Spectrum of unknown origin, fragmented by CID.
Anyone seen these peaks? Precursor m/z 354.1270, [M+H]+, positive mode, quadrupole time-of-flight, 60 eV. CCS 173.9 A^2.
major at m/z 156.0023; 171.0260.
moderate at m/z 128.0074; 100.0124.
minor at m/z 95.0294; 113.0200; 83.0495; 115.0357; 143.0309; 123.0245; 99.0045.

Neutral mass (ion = [M+H]+): 354.1270 - 1.0073 = 353.1197 Da.
Mass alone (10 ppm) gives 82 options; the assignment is C16H17F2N3O4, error +2.9 ppm, RDBE 9.
Candidate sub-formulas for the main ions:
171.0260 C8H5F2O2+, loss of C8H13N3O2
115.0357 C6H5F2+, loss of C10H13N3O4
113.0200 C6H3F2+, loss of C10H15N3O4
95.0294 C6H4F+, loss of C10H14FN3O4
83.0495 C5H7O+, loss of C11H11F2N3O3
Identity: 3,6-difluoro-2-methoxy-N-{[(2S,3S)-2-(3-methyl-1,2,4-oxadiazol-5-yl)oxolan-3-yl]methyl}benzamide, C16H17F2N3O4, structure COc1c(F)ccc(F)c1C(=O)NCC1CCOC1c1nc(C)no1.
